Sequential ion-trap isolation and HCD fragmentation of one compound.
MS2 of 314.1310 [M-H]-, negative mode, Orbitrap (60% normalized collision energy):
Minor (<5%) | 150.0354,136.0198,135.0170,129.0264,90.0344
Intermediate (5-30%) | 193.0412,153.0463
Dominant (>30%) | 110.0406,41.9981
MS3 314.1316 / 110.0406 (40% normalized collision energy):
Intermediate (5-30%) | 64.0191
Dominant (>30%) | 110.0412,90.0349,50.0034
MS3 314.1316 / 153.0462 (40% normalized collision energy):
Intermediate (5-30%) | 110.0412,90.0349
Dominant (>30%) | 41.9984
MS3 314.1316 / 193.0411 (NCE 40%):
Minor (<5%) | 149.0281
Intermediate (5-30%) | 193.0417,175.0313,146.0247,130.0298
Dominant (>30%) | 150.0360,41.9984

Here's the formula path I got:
C17H17FN3O2-, minus C11H12N2O2 gives C6H5FN-
1. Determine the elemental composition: C17H18FN3O2
2. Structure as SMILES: CCN(CC(=O)Nc1ccc(F)c(C(N)=O)c1)c1ccccc1
3. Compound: 5-{2-[ethyl(phenyl)amino]acetamido}-2-fluorobenzamide
